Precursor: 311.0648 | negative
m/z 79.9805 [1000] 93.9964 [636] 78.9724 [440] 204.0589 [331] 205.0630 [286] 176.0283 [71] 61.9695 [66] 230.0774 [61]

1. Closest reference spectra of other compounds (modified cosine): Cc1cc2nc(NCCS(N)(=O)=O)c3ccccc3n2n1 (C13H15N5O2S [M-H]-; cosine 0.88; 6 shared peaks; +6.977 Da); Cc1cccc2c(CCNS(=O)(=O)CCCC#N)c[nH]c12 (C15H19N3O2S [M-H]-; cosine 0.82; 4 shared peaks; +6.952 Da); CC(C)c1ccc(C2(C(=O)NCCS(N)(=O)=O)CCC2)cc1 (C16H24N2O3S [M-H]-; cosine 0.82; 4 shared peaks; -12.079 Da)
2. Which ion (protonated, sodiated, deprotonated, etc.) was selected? [M-H]-
3. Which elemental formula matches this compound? C12H16N4O2S2
4. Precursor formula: C12H15N4O2S2-
5. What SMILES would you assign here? NS(=O)(=O)CCNc1ncnc2sc3c(c12)CCCC3
6. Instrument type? Bruker timsTOF Pro 2
7. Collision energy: 40 eV
8. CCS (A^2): 180.3
